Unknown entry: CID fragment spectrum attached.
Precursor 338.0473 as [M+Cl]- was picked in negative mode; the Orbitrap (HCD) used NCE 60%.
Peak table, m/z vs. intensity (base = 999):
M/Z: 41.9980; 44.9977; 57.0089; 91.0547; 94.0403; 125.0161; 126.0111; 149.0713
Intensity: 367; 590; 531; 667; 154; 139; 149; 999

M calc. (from [M+Cl]-): 338.0473 - 34.9694 = 303.0779 Da
Mass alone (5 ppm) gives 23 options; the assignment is C15H14ClN3O2, error +1.5 ppm, RDBE 10.
Observed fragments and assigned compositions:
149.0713 C8H9N2O-, loss of C7H5Cl2NO
126.0111 C6H5ClN-, loss of C9H9ClN2O2
91.0547 C7H7-, loss of C8H7Cl2N3O2
57.0089 CHN2O-, loss of C14H13Cl2NO
41.9980 CNO-, loss of C14H14Cl2N2O; cyanate
Rough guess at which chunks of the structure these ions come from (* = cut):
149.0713 *NNC(=O)Cc1ccccc1
126.0111 *Nc1cccc(Cl)c1
91.0547 *Cc1ccccc1
With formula C15H14ClN3O2, the structure that explains the spectrum is O=C(Cc1ccccc1)NNC(=O)Nc1cccc(Cl)c1.
